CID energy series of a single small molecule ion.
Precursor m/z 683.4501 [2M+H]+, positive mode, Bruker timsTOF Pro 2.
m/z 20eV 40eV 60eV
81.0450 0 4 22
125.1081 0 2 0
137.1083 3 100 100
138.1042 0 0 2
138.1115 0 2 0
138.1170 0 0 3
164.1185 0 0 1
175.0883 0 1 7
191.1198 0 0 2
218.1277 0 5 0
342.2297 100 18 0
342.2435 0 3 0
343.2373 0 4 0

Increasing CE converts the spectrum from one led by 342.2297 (C19H28N5O+) to one led by 137.1083 (C8H13N2+).
formula: C19H27N5O
smiles: CC(C)Cn1cc(CNCC2CC(=O)N(C)C2c2cccnc2)cn1
